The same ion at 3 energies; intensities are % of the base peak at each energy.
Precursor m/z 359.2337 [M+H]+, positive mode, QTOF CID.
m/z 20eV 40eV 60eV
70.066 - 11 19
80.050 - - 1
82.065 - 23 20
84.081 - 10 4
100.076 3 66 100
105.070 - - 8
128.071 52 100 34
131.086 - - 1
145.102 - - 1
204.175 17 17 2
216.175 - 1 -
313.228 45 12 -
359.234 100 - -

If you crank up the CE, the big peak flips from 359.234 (C21H31N2O3+) to 100.076 (C5H10NO+).
1. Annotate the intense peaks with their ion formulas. 313.228 C20H29N2O+; 204.175 C14H22N+; 128.071 C6H10NO2+; 100.076 C5H10NO+; 84.081 C5H10N+; 82.065 C5H8N+; 70.066 C4H8N+
2. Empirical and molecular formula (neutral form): C21H30N2O3
3. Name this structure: 1-(2-{4-[2-(4-methylphenyl)ethyl]piperidin-1-yl}-2-oxoethyl)pyrrolidine-2-carboxylic acid
4. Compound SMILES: Cc1ccc(CCC2CCN(C(=O)CN3CCCC3C(=O)O)CC2)cc1
